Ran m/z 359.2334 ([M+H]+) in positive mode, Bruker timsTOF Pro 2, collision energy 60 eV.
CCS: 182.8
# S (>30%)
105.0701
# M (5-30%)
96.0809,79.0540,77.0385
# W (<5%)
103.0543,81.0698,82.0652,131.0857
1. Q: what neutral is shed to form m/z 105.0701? C13H22N2O3
2. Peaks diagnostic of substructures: 77.0385 = phenyl
3. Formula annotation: C21H30N2O3
4. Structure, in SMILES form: C1N(C(=O)C2(c3ccccc3C)CCCCC2)CCCC1(O)CC(N)=O
